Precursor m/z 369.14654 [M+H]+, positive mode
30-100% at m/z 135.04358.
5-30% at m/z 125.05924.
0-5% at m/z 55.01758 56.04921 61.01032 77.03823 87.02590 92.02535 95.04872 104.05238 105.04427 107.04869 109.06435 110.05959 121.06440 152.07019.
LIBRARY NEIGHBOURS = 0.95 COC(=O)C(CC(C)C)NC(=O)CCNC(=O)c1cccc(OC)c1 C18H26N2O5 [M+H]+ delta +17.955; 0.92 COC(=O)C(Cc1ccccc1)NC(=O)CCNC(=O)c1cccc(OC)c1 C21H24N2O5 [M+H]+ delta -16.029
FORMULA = C17H24N2O5S
DIAGNOSTIC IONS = 135.04358 = methylenedioxybenzyl or methoxybenzoyl
SMILES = C(=O)(NCCC(=O)NC(CCSC)C(=O)OC)c1cccc(OC)c1
INSTRUMENT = Orbitrap ID-X
COLLISION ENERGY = NCE 60
